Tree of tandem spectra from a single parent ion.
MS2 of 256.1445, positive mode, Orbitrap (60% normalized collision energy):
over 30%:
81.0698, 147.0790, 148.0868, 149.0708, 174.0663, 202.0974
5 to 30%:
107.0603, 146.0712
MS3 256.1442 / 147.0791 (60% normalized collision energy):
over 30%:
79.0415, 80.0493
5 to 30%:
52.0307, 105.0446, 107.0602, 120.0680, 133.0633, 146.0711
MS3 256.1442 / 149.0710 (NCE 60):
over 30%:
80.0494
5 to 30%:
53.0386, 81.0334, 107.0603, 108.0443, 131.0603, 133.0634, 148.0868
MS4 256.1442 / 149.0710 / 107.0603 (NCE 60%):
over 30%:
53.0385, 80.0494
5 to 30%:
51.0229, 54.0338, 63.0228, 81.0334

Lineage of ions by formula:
C15H18N3O+, minus C7H9O gives C8H9N3+
How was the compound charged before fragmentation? [M+H]+. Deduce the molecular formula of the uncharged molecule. C15H17N3O. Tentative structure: Cc1nc2ccc(NC(=O)C3CC4CC4C3)cc2[nH]1.
